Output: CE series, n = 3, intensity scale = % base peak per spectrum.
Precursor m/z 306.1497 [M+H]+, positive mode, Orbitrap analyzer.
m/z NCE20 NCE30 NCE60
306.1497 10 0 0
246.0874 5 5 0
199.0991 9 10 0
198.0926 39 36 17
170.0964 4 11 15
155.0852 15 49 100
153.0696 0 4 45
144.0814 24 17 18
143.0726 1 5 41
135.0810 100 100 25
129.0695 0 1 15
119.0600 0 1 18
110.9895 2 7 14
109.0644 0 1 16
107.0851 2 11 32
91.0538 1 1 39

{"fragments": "198.0926 C13H12NO+, 170.0964 C12H12N+, 144.0814 C10H10N+, 143.0726 C10H9N+, 135.0810 C9H11O+, 129.0695 C10H9+, 109.0644 C7H9O+, 107.0851 C8H11+", "formula": "C20H19NO2", "smiles": "Cc1ccc(OC(C)C(=O)Nc2cccc3ccccc23)cc1"}
